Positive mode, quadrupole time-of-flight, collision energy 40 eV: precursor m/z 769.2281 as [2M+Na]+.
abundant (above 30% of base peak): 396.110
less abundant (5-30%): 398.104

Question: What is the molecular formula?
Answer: C19H20ClN3O3
